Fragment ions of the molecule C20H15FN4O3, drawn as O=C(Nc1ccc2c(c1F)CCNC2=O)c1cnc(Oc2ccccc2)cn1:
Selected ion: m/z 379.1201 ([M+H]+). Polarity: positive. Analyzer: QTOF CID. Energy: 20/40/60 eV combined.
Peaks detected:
mz,intensity,formula
77.039,47,
89.039,28,C7H5+
116.050,111,
144.045,164,
163.068,22,C9H8FN2+
164.051,36,C9H7FNO+
171.056,274,
173.072,25,
189.047,34,C10H6FN2O+
199.051,127,
207.057,72,C10H8FN2O2+
379.121,999,C20H16FN4O3+
